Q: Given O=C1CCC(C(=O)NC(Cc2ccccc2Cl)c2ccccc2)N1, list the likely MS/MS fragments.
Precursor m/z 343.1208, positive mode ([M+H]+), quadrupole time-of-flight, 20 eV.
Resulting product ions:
Mass | Intensity
84.046 | 0.058
129.067 | 0.192
179.087 | 0.051
180.094 | 0.046
215.063 | 1.000
CCS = 176.5
